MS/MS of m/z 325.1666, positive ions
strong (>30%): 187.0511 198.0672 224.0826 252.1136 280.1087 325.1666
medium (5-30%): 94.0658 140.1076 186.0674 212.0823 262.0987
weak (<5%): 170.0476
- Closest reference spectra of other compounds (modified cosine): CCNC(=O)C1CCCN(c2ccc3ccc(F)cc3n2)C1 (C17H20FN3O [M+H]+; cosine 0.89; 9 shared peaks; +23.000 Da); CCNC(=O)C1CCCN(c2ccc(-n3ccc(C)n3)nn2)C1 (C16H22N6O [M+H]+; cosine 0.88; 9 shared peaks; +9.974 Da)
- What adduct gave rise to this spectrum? [M+H]+
- Theoretical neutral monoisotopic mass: 324.1586
- Molecular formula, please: C18H20N4O2
- Tentative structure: CN(C)C(=O)C1CCN(c2ncnc3c2oc2ccccc23)CC1
- MS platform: Bruker timsTOF Pro 2
- CE: 40 eV
- Collision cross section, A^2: 175.0
